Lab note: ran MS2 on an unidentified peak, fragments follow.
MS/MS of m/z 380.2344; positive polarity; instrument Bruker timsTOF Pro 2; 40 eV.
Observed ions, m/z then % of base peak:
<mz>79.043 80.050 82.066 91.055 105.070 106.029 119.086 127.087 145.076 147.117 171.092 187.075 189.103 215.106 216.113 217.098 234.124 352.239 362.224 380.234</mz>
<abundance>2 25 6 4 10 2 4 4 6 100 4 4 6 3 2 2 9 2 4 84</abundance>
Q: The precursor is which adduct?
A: [M+H]+
Q: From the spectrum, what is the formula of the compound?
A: C23H29N3O2
Q: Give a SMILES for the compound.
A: CC(C)c1ccc(C(C)NC(=O)C2CCN(C(=O)c3ccncc3)CC2)cc1
